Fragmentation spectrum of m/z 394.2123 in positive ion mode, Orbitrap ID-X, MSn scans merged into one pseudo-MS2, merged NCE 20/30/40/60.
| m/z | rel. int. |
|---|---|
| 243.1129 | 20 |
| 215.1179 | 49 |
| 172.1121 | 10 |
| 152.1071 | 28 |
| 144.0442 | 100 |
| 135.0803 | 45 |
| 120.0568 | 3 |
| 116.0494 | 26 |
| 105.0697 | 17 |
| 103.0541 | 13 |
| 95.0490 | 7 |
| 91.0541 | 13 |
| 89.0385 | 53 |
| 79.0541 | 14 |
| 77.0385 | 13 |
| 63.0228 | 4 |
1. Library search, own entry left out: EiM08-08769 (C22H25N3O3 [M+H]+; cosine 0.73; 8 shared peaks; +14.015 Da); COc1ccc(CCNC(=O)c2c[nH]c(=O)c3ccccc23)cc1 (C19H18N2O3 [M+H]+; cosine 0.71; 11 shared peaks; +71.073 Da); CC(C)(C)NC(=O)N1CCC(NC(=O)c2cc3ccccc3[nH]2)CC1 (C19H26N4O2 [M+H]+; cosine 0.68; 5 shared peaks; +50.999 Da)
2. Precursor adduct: [M+H]+
3. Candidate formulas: C23H27N3O3 (-0.6 ppm), C15H31N5O5S (+1.1 ppm), C16H27N9OS (-2.3 ppm), C16H33ClN5O2P (-2.6 ppm), C13H28ClF4N7 (+4.9 ppm); 31 CHNOPSFCl formulas within 5 ppm
4. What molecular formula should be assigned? C23H27N3O3
5. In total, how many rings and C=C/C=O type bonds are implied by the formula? 12
6. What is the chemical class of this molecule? Organic acids and derivatives / Carboxylic acids and derivatives
7. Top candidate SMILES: COc1ccc(CCNC(=O)C(NC(=O)c2cc3ccccc3[nH]2)C(C)C)cc1
8. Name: EiM08-08651
